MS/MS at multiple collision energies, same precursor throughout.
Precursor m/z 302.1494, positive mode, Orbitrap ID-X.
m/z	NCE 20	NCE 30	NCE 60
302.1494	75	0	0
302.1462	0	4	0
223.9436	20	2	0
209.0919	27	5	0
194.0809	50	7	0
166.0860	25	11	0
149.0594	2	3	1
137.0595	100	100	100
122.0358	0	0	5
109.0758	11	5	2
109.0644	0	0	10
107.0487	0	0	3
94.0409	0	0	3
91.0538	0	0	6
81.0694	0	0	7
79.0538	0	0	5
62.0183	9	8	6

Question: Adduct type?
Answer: [M+H]+
Question: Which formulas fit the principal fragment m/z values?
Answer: 209.0919 C10H13N2O3+, 194.0809 C10H12NO3+, 166.0860 C9H12NO2+, 137.0595 C8H9O2+, 109.0758 C6H9N2+, 109.0644 C7H9O+
Question: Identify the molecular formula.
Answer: C16H19N3O3
Question: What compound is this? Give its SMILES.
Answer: COc1cccc(CNCc2cccnc2)c1OCC(N)=O
